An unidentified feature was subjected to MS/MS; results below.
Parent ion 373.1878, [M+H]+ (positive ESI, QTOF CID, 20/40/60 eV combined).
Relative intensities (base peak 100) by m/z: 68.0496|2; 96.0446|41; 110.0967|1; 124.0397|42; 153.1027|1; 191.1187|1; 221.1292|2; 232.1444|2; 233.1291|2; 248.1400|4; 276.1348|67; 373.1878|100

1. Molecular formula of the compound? C19H24N4O4
2. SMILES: Cc1nc(C)c(C(=O)N2CC3CCCN(C(=O)c4oc(C)nc4C)C3C2)o1
